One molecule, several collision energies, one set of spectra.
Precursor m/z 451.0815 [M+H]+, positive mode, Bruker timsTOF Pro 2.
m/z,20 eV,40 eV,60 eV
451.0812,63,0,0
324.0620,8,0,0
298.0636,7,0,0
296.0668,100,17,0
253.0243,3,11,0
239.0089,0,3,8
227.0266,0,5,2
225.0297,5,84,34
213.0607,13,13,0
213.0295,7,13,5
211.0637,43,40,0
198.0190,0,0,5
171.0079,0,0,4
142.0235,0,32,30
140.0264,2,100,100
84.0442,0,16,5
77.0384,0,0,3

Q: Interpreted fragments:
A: 253.0243 C11H7F2N2OS+, 225.0297 C10H7F2N2S+, 213.0295 C9H7F2N2S+, 211.0637 C10H12ClN2O+, 140.0264 C7H7ClN+, 84.0442 C4H6NO+
Q: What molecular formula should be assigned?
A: C20H17ClF2N4O2S
Q: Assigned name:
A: 2-({[(2-chlorophenyl)carbamoyl]methyl}(methyl)amino)-N-[4-(3,4-difluorophenyl)-1,3-thiazol-2-yl]acetamide
Q: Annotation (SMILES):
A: CN(CC(=O)Nc1nc(-c2ccc(F)c(F)c2)cs1)CC(=O)Nc1ccccc1Cl
